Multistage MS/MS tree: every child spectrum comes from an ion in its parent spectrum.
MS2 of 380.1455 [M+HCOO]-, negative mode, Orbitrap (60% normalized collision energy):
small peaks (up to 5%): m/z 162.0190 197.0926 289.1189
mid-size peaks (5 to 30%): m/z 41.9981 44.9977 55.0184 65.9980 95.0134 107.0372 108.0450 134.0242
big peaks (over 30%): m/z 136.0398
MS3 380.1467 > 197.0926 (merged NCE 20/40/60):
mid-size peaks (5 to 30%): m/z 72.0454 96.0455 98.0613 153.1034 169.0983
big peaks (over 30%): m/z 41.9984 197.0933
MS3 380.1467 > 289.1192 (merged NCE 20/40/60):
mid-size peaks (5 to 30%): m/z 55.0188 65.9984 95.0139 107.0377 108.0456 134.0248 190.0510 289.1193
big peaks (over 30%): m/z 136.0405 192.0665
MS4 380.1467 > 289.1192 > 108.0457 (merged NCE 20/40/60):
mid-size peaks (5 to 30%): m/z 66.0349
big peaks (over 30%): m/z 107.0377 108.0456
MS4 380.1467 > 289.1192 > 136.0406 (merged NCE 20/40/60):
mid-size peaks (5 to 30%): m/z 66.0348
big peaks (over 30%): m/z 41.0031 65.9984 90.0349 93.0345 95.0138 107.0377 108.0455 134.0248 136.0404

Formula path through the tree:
C17H22N3O7- -(C8H9NO4)-> C9H13N2O3-
C17H22N3O7- -(C2H5NO3)-> C15H17N2O4- -(C9H11NO3)-> C6H6NO-
C17H22N3O7- -(C2H5NO3)-> C15H17N2O4- -(C8H11NO2)-> C7H6NO2-
{"formula": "C16H21N3O5", "smiles": "CC(C(=O)Nc1ccc2c(c1)OCO2)N1CCCC(O)(C(N)=O)C1"}
